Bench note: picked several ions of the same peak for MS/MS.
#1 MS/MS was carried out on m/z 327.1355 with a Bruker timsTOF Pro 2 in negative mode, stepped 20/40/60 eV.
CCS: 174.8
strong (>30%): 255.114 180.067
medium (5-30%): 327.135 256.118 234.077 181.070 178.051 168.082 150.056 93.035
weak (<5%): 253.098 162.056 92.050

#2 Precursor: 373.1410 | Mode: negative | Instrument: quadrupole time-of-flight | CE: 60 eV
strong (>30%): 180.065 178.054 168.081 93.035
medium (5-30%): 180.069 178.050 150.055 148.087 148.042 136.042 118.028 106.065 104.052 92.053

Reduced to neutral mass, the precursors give 328.1428 from 327.1355 as [M-H]-, 328.1428 from 373.1410 as [M+HCOO]-.
Q: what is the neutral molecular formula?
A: C18H20N2O4
Q: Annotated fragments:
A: from the [M-H]- precursor, 255.114 C15H15N2O2-, 234.077 C12H12NO4-, 180.067 C9H10NO3-, 178.051 C9H8NO3-, 93.035 C6H5O-
Q: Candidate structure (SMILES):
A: c1(C(=O)NCCO)cccc(OC(C)C(=O)Nc2ccccc2)c1
Q: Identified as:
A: N-(2-hydroxyethyl)-3-[1-(phenylcarbamoyl)ethoxy]benzamide
